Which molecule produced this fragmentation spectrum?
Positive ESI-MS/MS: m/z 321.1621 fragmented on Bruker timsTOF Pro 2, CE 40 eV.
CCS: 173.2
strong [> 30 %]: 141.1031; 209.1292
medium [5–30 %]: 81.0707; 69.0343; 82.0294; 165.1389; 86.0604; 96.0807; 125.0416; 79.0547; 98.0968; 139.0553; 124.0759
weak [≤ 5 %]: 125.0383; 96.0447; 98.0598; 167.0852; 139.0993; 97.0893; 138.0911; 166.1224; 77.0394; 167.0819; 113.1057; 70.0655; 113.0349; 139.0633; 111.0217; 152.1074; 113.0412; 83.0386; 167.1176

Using [M+H-NH3]+, the arithmetic 321.1621 + 16.0193 gives 337.1814 Da for M.
Accurate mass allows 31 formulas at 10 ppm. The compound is C17H24FN3O3 (+3.6 ppm, 7 rings plus double bonds).
Main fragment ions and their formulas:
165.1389 C10H17N2+, loss of C7H5FO3
141.1031 C7H13N2O+, loss of C10H9FO2
86.0604 C4H8NO+, loss of C13H14FNO2
81.0707 C6H9+, loss of C11H13FN2O3
69.0343 C4H5O+, loss of C13H17FN2O2
The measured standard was ({1-[4-(2-fluorophenoxy)butanoyl]piperidin-2-yl}methyl)urea (C17H24FN3O3), SMILES NC(=O)NCC1CCCCN1C(=O)CCCOc1ccccc1F.
